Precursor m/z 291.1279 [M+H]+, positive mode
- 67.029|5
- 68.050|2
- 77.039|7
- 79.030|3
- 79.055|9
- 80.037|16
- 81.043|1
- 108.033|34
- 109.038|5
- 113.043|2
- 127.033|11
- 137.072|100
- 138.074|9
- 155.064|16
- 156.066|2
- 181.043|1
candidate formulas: C14H18N4OS (+1.7 ppm), C13H20ClFN2O2 (+3.1 ppm), C9H13F3N8 (-3.1 ppm), C13H22O5S (+6.3 ppm); 29 CHNOPSFCl formulas within 10 ppm
formula: C14H18N4OS
fragments: 155.064 C7H11N2S+; 137.072 C7H9N2O+; 127.033 C5H7N2S+; 108.033 C5H4N2O+; 80.037 C4H4N2+
rdbe: 8
smiles: CCCc1cc(C(=O)Nc2nc3c(s2)CCCC3)[nH]n1
instrument: Bruker timsTOF Pro 2
collision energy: 60 eV
ccs: 171.5
